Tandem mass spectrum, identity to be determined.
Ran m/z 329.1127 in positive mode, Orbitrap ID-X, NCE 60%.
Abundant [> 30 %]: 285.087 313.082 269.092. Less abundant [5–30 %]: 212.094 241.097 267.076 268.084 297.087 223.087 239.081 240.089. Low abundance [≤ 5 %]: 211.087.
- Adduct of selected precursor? [M+H]+
- Empirical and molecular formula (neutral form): C17H16N2O5
- Identify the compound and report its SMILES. c12c(C)nc(C)c(C(=O)O)c1c1cc(OC)c(OC)cc1nc2O
